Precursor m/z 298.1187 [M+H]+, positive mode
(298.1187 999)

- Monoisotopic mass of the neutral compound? 297.1113
- Which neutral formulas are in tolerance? C16H15N3O3 (+0.3 ppm), C14H17F2N3S (+1.0 ppm), C9H21ClN5O2P (-2.4 ppm), C11H18F3N3OS (-2.8 ppm); 16 CHNOPSFCl formulas within 5 ppm
- Neutral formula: C16H15N3O3
- Instrument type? Orbitrap ID-X
- Collision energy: 20% (normalized)
